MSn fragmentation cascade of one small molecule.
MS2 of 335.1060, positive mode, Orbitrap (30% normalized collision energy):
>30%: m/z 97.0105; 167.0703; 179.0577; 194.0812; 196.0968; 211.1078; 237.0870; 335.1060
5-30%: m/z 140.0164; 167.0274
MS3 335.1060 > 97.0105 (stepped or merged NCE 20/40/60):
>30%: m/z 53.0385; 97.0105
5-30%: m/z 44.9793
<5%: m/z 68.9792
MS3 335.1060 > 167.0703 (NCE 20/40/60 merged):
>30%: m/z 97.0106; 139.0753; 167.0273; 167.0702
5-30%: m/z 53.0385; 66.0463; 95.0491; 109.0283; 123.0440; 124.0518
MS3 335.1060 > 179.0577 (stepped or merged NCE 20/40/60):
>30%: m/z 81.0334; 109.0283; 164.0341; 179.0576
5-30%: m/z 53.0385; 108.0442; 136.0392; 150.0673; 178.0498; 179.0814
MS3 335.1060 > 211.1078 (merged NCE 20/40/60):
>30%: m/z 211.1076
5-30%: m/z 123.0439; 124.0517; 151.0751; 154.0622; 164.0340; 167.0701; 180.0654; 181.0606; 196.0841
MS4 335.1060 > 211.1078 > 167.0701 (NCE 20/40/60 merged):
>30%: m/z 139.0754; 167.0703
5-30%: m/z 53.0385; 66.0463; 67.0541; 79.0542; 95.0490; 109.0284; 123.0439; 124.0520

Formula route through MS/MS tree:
C16H19N2O4S+ -(C11H14N2O4)-> C5H5S+
C16H19N2O4S+ -(C7H8N2OS)-> C9H11O3+
C16H19N2O4S+ -(C7H10NOS)-> C9H9NO3+
C16H19N2O4S+ -(C6H4OS)-> C10H15N2O3+ -(CH4N2)-> C9H11O3+
adduct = [M+H]+
formula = C16H18N2O4S
smiles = COc1cc(OC)c(OC)cc1C=NNC(=O)Cc1cccs1
